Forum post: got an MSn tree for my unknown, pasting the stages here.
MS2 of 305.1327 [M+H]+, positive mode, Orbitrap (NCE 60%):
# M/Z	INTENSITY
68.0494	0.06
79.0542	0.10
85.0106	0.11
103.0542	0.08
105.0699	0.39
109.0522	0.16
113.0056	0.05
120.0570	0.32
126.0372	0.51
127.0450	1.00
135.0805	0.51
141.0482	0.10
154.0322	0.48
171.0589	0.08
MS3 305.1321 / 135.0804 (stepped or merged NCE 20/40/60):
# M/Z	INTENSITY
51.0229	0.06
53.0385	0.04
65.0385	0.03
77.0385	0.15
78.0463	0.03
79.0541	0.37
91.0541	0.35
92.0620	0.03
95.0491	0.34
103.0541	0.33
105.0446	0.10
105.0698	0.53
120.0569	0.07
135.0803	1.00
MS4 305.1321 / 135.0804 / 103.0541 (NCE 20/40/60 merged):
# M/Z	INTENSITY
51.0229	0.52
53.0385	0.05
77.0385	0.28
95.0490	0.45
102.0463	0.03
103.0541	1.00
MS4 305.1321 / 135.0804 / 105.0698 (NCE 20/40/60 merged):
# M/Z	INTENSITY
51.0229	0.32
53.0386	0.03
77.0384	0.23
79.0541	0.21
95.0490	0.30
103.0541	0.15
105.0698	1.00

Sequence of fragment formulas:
C16H21N2O2S+, minus C7H10N2OS gives C9H11O+, minus CH4O gives C8H7+
C16H21N2O2S+, minus C7H10N2OS gives C9H11O+, minus CH2O gives C8H9+
{"formula": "C16H20N2O2S", "smiles": "COc1ccc(CCNC(=O)Cc2sc(C)nc2C)cc1"}
